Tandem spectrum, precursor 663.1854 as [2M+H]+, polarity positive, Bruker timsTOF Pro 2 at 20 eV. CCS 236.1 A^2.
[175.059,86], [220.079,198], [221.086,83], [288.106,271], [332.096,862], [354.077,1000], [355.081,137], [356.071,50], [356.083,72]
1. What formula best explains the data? C17H17NO4S
2. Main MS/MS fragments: 332.096 C17H18NO4S+, 288.106 C16H18NO2S+, 220.079 C12H14NOS+
3. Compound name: {3-[(1-methyl-2-oxopyrrolidin-3-yl)sulfanyl]phenyl}methyl furan-2-carboxylate
4. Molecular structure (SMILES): CN1CCC(Sc2cccc(COC(=O)c3ccco3)c2)C1=O
